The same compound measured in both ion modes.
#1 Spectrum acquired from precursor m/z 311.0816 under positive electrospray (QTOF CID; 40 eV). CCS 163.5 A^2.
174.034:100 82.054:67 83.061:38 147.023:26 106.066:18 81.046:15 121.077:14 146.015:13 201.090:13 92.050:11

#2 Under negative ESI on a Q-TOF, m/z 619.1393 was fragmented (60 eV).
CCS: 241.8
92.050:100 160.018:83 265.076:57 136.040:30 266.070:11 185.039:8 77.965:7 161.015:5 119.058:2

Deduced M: 310.0743 from 311.0816 as [M+H]+; 310.0733 from 619.1393 as [2M-H]-.
{"formula": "C12H14N4O4S", "fragments": "from the [2M-H]- precursor, 185.039 C7H9N2O2S-, 160.018 C4H6N3O2S-, 136.040 C7H6NO2-, 92.050 C6H6N-, 77.965 NO2S-", "name": "6-[2-(1-methyl-1H-imidazole-4-sulfonamido)ethyl]pyridine-2-carboxylic acid", "smiles": "Cn1cnc(S(=O)(=O)NCCc2cccc(C(=O)O)n2)c1"}
